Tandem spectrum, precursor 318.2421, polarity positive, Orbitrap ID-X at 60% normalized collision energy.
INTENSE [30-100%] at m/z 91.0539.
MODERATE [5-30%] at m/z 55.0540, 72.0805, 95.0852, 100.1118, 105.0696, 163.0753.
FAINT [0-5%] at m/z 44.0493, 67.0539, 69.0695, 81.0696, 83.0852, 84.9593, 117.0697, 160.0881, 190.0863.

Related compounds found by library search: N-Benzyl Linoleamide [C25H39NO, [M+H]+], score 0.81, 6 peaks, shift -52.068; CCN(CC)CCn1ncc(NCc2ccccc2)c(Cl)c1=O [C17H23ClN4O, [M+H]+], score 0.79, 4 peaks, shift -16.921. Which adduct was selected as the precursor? [M+H]+. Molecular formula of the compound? C20H31NO2. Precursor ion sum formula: C20H32NO2+. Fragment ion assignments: 163.0753 C10H11O2+; 105.0696 C8H9+; 100.1118 C6H14N+; 91.0539 C7H7+; 55.0540 C4H7+. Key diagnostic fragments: 91.0539 = benzyl/tropylium. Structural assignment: CCN(CC)CCOC(=O)C(c1ccccc1)C1CCCCC1. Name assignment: drofenine.
